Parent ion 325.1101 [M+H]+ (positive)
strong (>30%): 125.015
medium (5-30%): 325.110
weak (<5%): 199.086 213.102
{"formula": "C19H17ClN2O", "smiles": "Cc1ccc(-c2ccc(=O)n(Cc3ccccc3Cl)n2)c(C)c1", "instrument": "Orbitrap ID-X", "collision_energy": "NCE 30%"}
